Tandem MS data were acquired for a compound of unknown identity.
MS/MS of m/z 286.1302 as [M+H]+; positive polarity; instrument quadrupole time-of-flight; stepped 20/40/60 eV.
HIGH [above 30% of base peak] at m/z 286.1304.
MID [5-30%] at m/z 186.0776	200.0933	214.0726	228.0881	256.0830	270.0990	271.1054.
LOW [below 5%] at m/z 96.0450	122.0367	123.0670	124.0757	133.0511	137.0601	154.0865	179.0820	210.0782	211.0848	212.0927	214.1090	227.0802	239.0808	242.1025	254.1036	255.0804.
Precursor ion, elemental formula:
C14H16N5O2+
Which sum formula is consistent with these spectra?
C14H15N5O2
SMILES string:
N(c1cc(OC)cc(OC)c1)c1ncnc2c1cnn2C
